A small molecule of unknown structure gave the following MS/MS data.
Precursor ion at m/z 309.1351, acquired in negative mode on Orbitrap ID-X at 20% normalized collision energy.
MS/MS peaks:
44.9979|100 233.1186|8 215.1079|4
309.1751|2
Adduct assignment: [M+HCOO]-
Determine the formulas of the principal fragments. 233.1186 C14H17O3-, 215.1079 C14H15O2-
Which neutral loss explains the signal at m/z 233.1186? C2H4O3
Q: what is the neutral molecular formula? C15H20O4
IHD? 6
Q: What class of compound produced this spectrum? Prenol lipids
Which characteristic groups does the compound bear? ketone, alcohol
Best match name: (3S,6S,7R)-illudin S
Structure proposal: CC1=C2C(=CC(C)(CO)C2O)C(=O)C(C)(O)C12CC2
